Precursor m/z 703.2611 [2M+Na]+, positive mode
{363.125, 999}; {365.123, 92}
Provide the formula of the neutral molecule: C18H20N4OS. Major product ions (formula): 363.125 C18H20N4NaOS+. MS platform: Bruker timsTOF Pro 2. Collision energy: 40 eV. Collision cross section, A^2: 260.1.
